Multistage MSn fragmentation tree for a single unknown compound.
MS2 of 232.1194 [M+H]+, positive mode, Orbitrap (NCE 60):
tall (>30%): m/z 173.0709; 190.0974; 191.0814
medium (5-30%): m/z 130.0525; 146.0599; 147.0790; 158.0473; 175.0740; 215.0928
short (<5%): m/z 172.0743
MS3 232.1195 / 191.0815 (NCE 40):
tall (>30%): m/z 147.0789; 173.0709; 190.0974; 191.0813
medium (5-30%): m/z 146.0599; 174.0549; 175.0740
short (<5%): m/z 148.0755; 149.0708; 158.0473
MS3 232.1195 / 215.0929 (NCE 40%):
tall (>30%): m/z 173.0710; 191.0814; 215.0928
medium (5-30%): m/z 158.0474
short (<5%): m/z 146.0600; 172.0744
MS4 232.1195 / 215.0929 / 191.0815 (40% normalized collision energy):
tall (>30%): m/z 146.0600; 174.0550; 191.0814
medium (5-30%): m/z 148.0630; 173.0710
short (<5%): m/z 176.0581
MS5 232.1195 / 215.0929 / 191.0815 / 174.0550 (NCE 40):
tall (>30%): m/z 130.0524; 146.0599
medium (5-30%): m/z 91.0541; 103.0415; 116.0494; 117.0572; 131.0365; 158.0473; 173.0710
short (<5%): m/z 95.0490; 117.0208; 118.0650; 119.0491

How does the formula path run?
C11H14N5O+, minus C3H5 gives C8H9N5O+
C11H14N5O+, minus H3N gives C11H11N4O+
FORMULA: C11H13N5O
NAME: MPO-IN-28
SMILES: COc1ccc2c(C)nc(N=C(N)N)nc2c1
